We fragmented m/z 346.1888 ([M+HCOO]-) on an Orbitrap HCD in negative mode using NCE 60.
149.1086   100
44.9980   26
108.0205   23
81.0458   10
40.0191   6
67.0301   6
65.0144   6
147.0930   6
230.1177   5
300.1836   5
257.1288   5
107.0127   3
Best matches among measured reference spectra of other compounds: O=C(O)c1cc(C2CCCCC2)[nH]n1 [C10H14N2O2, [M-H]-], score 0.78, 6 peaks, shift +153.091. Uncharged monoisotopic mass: 301.1903. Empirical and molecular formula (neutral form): C16H23N5O. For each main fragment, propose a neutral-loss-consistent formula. 149.1086 C9H13N2-; 108.0205 C4H2N3O-; 81.0458 C4H5N2-. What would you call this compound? 3-cyclohexyl-N-[1-(propan-2-yl)-1H-pyrazol-4-yl]-1H-pyrazole-5-carboxamide. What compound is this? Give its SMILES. CC(C)n1cc(NC(=O)c2cc(C3CCCCC3)[nH]n2)cn1.
